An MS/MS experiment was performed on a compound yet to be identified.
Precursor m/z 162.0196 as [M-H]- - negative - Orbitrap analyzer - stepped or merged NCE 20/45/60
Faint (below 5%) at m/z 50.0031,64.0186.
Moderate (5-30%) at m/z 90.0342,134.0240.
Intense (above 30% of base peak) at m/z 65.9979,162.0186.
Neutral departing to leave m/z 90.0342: C2O3
Which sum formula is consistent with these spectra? C8H5NO3
Q: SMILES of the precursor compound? O=C1Nc2cc(O)ccc2C1=O
